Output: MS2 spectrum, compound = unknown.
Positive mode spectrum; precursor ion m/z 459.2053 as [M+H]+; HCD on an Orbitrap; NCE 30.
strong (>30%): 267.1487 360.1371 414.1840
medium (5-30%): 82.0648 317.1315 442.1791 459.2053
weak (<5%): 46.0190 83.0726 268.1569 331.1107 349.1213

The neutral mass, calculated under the [M+H]+ assumption, is 459.2053 - 1.0073 = 458.1980 Da.
Formula: C23H30N4O4S, -1.6 ppm, RDBE 11 (one of 103 candidates at 5 ppm).
MS2 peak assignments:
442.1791 C23H28N3O4S+, loss of ammonia (H3N)
414.1840 C22H28N3O3S+, loss of formamide (or NH3 + CO) (CH3NO)
360.1371 C18H22N3O3S+, loss of C5H9NO
82.0648 C5H8N+, loss of C18H23N3O4S
Verdict: 1-{[2-ethyl-5-(3-methyl-4-oxo-3,4,5,6,7,8-hexahydrophthalazin-1-yl)phenyl]sulfonyl}piperidine-4-carboxamide, formula C23H30N4O4S, SMILES CCc1ccc(-c2nn(C)c(=O)c3c2CCCC3)cc1S(=O)(=O)N1CCC(C(N)=O)CC1.
